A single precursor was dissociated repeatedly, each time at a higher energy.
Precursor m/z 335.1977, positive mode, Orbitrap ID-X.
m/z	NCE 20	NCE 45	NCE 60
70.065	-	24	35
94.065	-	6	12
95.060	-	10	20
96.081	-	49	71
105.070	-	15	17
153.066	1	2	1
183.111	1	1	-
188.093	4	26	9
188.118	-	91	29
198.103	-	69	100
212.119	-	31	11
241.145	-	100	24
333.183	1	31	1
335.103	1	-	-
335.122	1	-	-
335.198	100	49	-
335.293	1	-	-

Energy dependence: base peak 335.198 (C19H23N6+) at low CE -> 198.103 (C12H12N3+) at high CE.
Precursor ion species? [M+H]+. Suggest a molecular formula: C19H22N6. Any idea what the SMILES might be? c1(C2CCN(Cc3nccc(C)n3)CC2)nc(-c2ccccc2)n[nH]1.
